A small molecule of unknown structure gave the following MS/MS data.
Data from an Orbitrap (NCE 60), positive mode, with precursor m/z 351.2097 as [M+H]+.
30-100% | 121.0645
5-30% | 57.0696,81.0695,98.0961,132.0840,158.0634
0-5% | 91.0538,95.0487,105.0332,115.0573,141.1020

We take [M+H]+, so the intact neutral weighs 351.2097 - 1.0073 = 350.2024 Da.
Accurate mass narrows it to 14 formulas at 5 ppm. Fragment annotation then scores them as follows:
C19H30N2O2S -1.1 ppm, 100%
C21H31ClO2 +3.3 ppm, 75%
C12H27FN8OS +3.3 ppm, 99%
Going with C19H30N2O2S here - most fragments fit it, -1.1 ppm off, RDBE 6.
Proposed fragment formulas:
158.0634 C7H12NOS+, loss of C12H19NO
132.0840 C6H14NS+, loss of C13H17NO2
121.0645 C8H9O+, loss of C11H22N2OS; methoxybenzyl
81.0695 C6H9+, loss of C13H22N2O2S
57.0696 C4H9+, loss of C15H22N2O2S; butyl cation
Each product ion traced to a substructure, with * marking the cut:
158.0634 *SCC1CCCCN1C(*)=O
132.0840 *SCC1CCCCN1*
121.0645 *Cc1ccc(OC)cc1
57.0696 *C(C)(C)C
Annotation: COc1ccc(CNC(=O)N2CCCCC2CSC(C)(C)C)cc1, C19H30N2O2S
Be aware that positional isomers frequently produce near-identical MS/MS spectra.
